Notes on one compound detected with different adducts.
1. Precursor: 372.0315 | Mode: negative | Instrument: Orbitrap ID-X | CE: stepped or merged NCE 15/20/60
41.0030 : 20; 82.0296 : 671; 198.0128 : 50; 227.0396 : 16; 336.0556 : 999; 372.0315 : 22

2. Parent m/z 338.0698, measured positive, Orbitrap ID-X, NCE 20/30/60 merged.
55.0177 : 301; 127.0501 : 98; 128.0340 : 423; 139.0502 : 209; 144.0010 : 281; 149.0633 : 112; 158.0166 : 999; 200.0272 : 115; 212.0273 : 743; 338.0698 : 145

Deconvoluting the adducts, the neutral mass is 337.0621 from 372.0315 as [M+Cl]-, 337.0625 from 338.0698 as [M+H]+.
{"formula": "C15H13ClFN3O3", "fragments": "from the [M+Cl]- precursor, 336.0556 C15H12ClFN3O3-; 198.0128 C9H6ClFNO-; 82.0296 C4H4NO-", "smiles": "Cc1cc(C(=O)N2CC(C(=O)Nc3ccc(F)c(Cl)c3)C2)no1"}
